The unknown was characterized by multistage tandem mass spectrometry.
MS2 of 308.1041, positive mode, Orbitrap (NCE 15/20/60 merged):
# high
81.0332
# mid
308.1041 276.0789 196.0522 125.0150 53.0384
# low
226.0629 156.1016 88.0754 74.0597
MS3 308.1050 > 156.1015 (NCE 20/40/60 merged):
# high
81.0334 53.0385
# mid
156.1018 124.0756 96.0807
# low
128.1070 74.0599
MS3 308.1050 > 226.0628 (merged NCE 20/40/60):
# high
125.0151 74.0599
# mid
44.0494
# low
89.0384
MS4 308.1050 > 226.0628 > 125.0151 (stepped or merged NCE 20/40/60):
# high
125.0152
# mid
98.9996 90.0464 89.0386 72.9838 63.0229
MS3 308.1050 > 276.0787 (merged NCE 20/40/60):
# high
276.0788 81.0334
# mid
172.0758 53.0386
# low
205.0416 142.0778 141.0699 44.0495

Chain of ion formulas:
C16H19ClNO3+ -(C8H5ClO)-> C8H14NO2+
C16H19ClNO3+ -(C5H6O)-> C11H13ClNO2+ -(C4H7NO2)-> C7H6Cl+
C16H19ClNO3+ -(CH4O)-> C15H15ClNO2+
Adduct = [M+H]+
Formula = C16H18ClNO3
Smiles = COCCN(Cc1ccoc1)C(=O)Cc1ccccc1Cl
